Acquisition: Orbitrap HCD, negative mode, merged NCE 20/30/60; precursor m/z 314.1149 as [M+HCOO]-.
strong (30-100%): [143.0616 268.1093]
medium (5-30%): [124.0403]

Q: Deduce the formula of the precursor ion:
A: C16H16N3O4-
Q: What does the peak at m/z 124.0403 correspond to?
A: C6H6NO2-
Q: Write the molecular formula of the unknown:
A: C15H15N3O2
Q: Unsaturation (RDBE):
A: 10
Q: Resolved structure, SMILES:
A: O=C(CNC(=O)C1CC1)Nc1cccc2ncccc12
